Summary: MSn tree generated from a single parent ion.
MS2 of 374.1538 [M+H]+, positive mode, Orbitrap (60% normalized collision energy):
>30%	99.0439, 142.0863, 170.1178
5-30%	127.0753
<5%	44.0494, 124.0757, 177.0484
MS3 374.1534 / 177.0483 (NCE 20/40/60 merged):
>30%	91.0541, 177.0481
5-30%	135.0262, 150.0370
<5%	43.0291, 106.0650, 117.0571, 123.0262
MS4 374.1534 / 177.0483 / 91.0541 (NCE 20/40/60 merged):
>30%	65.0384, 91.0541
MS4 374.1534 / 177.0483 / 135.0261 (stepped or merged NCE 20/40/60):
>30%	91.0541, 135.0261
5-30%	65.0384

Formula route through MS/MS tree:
C19H24N3O3S+, minus C10H15NO3 gives C9H9N2S+, minus C2H2N2S gives C7H7+
C19H24N3O3S+, minus C10H15NO3 gives C9H9N2S+, minus CH2N2 gives C8H7S+
formula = C19H23N3O3S
smiles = CCOC(=O)C1CCCN(CC(=O)Nc2nc(-c3ccccc3)cs2)C1
